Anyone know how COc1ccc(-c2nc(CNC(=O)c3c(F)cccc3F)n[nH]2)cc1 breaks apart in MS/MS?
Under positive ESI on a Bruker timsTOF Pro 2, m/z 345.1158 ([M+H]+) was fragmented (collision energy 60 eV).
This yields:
|| Mass || relative abundance || Ion ||
|| 141.0164 || 1.00 || C7H3F2O+ ||
|| 134.0608 || 0.93 ||  ||
|| 119.0374 || 0.09 ||  ||
|| 113.0206 || 0.41 || C6H3F2+ ||
|| 91.0429 || 0.04 ||  ||
Collision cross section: 180.1
